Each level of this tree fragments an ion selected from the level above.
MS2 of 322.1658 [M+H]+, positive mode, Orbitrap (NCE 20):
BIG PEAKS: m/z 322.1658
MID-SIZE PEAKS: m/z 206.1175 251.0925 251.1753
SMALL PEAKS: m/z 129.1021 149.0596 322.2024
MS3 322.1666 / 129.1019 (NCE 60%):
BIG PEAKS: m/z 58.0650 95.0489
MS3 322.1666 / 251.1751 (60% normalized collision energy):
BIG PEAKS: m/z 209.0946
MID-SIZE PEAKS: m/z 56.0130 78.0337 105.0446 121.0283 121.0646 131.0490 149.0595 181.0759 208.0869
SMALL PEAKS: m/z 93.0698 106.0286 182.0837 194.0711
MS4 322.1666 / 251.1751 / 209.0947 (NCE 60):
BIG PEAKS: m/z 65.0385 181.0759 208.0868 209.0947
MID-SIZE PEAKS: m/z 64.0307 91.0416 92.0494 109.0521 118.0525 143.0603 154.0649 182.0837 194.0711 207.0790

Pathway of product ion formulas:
C18H20N5O+, minus C12H7N3 gives C6H13N2O+
{"formula": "C18H19N5O", "smiles": "O=C(NCc1ccc(-n2cnc3ccccc32)nc1)NC1CCC1"}
